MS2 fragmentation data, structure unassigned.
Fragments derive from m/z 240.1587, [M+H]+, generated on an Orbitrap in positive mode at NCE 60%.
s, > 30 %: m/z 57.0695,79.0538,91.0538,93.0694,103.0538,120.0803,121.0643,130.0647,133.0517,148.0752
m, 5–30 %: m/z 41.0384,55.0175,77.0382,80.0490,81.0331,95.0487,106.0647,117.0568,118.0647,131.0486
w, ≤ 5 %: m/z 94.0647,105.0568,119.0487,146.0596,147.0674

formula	C13H21NO3
class	Benzenoids > Benzene and substituted derivatives > Benzyl alcohols
smiles	CC(C)(C)NCC(O)c1ccc(O)c(CO)c1
name	Salbutamol
